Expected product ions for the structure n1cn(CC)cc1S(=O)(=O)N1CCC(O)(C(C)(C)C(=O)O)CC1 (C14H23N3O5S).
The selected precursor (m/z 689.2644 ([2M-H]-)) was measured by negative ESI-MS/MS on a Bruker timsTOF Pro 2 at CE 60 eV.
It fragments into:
87.0449/100.0 C4H7O2-
174.0341/5.5 C5H8N3O2S-
256.0760/10.9 C10H14N3O3S-
282.1276/4.9 C13H20N3O2S-
344.1282/97.5 C14H22N3O5S-
Ion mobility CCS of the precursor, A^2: 243.8
